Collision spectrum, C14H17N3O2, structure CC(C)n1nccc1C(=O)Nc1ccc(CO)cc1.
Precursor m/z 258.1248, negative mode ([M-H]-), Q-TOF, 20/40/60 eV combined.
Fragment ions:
# tall (above 30% of base peak)
118.0301 [C7H4NO-]	148.0406 [C8H6NO2-]	216.0781 [C11H10N3O2-]	258.1253 [C14H16N3O2-]
# medium (5-30%)
67.0312 [C3H3N2-]	82.0672	120.0456 [C7H6NO-]
# short (below 5%)
104.0506 [C7H6N-]
Ion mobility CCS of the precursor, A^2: 165.7
